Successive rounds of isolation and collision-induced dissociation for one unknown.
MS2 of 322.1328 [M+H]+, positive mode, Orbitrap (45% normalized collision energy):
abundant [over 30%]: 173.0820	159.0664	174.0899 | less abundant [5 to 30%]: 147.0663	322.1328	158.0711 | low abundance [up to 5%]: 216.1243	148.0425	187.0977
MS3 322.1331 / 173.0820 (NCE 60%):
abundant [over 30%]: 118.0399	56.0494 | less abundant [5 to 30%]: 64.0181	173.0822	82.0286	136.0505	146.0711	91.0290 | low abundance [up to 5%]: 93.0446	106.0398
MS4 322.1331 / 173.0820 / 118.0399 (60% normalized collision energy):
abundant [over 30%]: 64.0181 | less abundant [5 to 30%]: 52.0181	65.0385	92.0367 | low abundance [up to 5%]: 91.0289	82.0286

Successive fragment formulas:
C14H20N5O2S+, minus C5H11NO2S gives C9H9N4+, minus C3H5N gives C6H4N3+
Question: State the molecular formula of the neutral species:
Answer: C14H19N5O2S
Question: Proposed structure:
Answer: CN(CC1CN(c2ncnc3[nH]ccc23)C1)S(=O)(=O)C1CC1
